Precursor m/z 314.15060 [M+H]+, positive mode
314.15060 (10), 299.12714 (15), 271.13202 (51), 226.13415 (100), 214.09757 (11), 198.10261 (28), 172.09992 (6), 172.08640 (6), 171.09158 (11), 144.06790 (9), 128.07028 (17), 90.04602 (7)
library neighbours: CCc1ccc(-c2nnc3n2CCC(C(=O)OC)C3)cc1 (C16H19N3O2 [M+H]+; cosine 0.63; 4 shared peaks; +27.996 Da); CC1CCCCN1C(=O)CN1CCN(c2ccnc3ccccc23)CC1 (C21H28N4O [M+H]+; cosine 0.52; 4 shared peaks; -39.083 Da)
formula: C17H19N3O3
neutral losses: CH3 (a methyl radical) to 299.12714
smiles: COc1ccc(-c2cc(N3CCCC(C(=O)O)C3)ncn2)cc1
instrument: Orbitrap ID-X
collision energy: NCE 75%
